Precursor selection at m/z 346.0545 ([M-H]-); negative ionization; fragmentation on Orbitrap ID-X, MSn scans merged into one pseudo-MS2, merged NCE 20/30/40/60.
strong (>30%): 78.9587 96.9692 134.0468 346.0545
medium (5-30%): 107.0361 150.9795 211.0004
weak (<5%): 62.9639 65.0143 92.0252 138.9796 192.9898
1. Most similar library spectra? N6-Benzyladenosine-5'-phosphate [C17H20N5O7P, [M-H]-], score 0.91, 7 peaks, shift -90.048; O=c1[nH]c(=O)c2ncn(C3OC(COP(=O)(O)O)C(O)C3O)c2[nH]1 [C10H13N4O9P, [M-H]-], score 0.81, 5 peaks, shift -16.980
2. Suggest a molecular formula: C10H14N5O7P
3. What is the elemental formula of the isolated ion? C10H13N5O7P-
4. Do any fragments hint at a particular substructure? 134.0468 = deprotonated adenine; 96.9692 = dihydrogen phosphate; 78.9587 = metaphosphate
5. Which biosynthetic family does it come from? Carbohydrates / Nucleosides
6. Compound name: 5'-adenylic acid
7. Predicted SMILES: P(=O)(O)(O)OCC1OC(n2cnc3c(N)ncnc32)C(O)C1O
